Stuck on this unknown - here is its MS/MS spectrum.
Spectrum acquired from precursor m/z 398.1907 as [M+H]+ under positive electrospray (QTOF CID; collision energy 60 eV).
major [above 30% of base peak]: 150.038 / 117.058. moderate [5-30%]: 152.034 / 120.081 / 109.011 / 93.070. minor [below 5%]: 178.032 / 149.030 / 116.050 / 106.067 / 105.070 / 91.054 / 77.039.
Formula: C22H27N3O2S
Smiles: CCN(CC)Cc1ccccc1CNC(=O)CN1C(=O)CSc2ccccc21
Name: N-({2-[(diethylamino)methyl]phenyl}methyl)-2-(3-oxo-3,4-dihydro-2H-1,4-benzothiazin-4-yl)acetamide
